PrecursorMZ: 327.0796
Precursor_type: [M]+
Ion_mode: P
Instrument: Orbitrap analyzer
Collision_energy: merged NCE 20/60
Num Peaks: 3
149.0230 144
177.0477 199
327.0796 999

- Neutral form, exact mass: 327.0808
- Molecular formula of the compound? C14H18ClN3O2S
- Top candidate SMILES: c1nccn1CCCNS(=O)(=O)c1cc(C)c(Cl)cc1C
